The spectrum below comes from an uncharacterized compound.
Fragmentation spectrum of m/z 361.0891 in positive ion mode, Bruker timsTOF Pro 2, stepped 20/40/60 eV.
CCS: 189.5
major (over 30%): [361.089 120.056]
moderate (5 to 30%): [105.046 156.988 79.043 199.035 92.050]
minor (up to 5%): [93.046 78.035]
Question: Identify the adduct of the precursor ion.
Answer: [M+H]+
Question: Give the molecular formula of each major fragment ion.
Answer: 199.035 C10H12ClS+; 156.988 C7H6ClS+; 120.056 C6H6N3+; 79.043 C5H5N+
Question: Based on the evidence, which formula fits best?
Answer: C17H17ClN4OS
Question: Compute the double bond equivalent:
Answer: 11
Question: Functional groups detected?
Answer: aniline nitrogen, thioether, benzene ring, pyridine, aryl chloride
Question: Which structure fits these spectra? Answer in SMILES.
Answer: S(c1cccc(Cl)c1CNc1nnc(-c2ccncc2)o1)C(C)C
Question: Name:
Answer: N-{[2-chloro-6-(propan-2-ylsulfanyl)phenyl]methyl}-5-(pyridin-4-yl)-1,3,4-oxadiazol-2-amine
